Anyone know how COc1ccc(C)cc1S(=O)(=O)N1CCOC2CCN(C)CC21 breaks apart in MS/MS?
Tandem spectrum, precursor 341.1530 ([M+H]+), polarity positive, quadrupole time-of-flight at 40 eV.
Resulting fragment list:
[341.154,58] [C16H25N2O4S+]
[228.070,31] [C10H14NO3S+]
[185.028,86] [C8H9O3S+]
[155.119,50] [C8H15N2O+]
[137.108,58] [C8H13N2+]
[137.060,21]
[125.108,21] [C7H13N2+]
[112.076,43] [C6H10NO+]
[98.097,17] [C6H12N+]
[98.061,17] [C5H8NO+]
[96.082,100] [C6H10N+]
[94.066,22] [C6H8N+]
[93.071,33] [C7H9+]
[91.055,51] [C7H7+]
[83.073,39] [C5H9N+]
[82.066,21] [C5H8N+]
